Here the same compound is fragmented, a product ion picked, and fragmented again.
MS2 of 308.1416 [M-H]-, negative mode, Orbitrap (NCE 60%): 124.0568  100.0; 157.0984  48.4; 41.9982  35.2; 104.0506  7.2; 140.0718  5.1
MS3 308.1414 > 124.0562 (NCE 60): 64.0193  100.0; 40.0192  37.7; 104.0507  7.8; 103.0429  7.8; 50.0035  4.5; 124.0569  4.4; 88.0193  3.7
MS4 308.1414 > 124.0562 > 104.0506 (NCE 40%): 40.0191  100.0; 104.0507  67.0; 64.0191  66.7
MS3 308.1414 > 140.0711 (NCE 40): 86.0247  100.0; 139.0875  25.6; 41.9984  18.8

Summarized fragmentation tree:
C15H19FN3O3- -(C8H12N2O3)-> C7H7FN- -(FH)-> C7H6N-
C15H19FN3O3- -(C8H9FN2O)-> C7H10NO2-
formula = C15H20FN3O3
smiles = Cc1cc(F)cc(NC(=O)NC2CCN(CC(=O)O)CC2)c1
